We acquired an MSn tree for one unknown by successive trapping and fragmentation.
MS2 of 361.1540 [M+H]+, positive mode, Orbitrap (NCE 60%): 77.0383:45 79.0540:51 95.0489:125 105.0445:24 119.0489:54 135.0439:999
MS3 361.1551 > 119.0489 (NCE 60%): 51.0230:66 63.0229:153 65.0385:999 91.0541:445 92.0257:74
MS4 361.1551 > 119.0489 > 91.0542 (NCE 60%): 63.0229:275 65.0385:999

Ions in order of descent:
C22H21N2O3+ -(C14H14N2O2)-> C8H7O+ -(CO)-> C7H7+
Formula: C22H20N2O3
Smiles: COc1ccccc1C(=O)Nc1cccc(NC(=O)c2cccc(C)c2)c1
